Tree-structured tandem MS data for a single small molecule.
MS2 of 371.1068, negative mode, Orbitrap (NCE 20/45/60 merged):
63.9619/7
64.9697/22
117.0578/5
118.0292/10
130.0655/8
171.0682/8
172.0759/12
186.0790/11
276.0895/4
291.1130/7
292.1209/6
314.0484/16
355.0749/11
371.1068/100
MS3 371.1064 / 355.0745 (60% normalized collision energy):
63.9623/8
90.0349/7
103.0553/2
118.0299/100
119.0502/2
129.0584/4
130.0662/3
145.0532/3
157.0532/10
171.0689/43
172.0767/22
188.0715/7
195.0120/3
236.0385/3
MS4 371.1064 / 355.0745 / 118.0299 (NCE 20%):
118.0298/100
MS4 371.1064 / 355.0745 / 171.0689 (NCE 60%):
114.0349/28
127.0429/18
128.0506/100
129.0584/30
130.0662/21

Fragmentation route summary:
C19H19N2O4S-, minus CH4 gives C18H15N2O4S-, minus C11H11NO3S gives C7H4NO-
{"adduct": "[M-H]-", "formula": "C19H20N2O4S", "smiles": "COc1ccc(CNS(=O)(=O)c2ccc(-c3c(C)noc3C)cc2)cc1", "name": "4-(3,5-DIMETHYL-1,2-OXAZOL-4-YL)-N-[(4-METHOXYPHENYL)METHYL]BENZENE-1-SULFONAMIDE"}
